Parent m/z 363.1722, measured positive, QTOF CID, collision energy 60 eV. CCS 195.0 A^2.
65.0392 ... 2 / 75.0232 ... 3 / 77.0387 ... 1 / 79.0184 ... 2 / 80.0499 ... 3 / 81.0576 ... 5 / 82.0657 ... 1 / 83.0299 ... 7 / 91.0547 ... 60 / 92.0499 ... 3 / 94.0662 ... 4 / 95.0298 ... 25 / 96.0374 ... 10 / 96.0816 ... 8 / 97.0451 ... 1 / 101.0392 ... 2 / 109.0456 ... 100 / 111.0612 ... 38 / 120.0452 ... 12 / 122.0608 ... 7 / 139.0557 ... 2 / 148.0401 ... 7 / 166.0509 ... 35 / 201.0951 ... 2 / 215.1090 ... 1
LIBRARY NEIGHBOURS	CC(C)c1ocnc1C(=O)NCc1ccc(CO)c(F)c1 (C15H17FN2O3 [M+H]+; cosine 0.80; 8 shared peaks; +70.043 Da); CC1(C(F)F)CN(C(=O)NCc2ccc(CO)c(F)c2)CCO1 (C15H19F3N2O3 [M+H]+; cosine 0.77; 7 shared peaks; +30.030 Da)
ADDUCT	[M+H]+
FORMULA	C19H23FN2O4
GROUPS	ester, amide, alcohol, benzene ring, aryl fluoride
SMILES	Cc1[nH]c(C(=O)NCc2ccc(CO)c(F)c2)c(C)c1C(=O)OC(C)C
